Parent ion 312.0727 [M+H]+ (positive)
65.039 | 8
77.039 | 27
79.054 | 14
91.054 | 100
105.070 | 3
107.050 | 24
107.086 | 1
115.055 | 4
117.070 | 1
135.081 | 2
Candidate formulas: C14H17NO3S2 (+1.4 ppm), C9H18ClN5OS2 (+4.2 ppm), C10H19ClN3O2PS (+9.7 ppm); 56 CHNOPSFCl formulas within 10 ppm
Which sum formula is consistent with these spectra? C14H17NO3S2
What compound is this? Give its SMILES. CCOc1ccccc1CS(=O)(=O)Cc1csc(C)n1
MS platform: Bruker timsTOF Pro 2
CE: 60 eV
Collision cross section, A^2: 165.2
